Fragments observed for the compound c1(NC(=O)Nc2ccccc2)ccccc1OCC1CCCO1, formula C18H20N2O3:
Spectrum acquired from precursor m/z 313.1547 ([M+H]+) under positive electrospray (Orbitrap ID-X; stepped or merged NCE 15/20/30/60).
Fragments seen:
<pre>
43.018 / 164 C2H3O+
57.070 / 140 C4H9+
67.054 / 197 C5H7+
85.064 / 291 C5H9O+
94.065 / 319 C6H8N+
108.044 / 24 C6H6NO+
110.060 / 36 C6H8NO+
134.060 / 47 C8H8NO+
176.107 / 72 C11H14NO+
194.117 / 999 C11H16NO2+
313.154 / 62 C18H21N2O3+
</pre>
